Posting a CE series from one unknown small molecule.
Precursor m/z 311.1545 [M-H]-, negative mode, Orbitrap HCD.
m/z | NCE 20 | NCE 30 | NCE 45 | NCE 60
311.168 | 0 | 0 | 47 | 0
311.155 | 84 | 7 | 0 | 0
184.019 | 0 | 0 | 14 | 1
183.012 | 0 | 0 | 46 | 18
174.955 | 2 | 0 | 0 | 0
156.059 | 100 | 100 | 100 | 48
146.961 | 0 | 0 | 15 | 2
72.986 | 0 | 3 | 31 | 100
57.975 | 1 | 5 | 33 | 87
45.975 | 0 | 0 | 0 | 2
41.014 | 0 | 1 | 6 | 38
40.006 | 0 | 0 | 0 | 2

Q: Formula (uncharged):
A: C14H24N4O2S
Q: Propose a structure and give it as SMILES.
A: CC(C)(C)c1nnc(NC(=O)NC2CCOC(C)(C)C2)s1
